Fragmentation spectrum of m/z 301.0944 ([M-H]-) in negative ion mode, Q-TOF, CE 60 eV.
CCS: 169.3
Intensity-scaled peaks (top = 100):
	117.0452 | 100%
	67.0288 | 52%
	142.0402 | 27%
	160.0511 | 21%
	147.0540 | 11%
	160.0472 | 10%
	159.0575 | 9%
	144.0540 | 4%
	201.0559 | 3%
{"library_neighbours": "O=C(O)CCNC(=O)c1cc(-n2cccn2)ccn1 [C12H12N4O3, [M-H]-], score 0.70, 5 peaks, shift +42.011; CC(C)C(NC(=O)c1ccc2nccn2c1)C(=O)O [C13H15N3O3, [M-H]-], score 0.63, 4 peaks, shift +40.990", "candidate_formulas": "C14H14N4O4 (+0.6 ppm), C7H20ClN6O3P (-2.1 ppm), C14H22O3S2 (+2.1 ppm), C15H15FN4S (+5.1 ppm), C13H25Cl2FS (-7.0 ppm); 46 CHNOPSFCl formulas within 10 ppm", "formula": "C14H14N4O4", "name": "rac-(2R,3S)-3-[4-(1H-pyrazol-1-yl)pyridine-2-amido]oxolane-2-carboxylic acid", "smiles": "O=C(NC1CCOC1C(=O)O)c1cc(-n2cccn2)ccn1"}
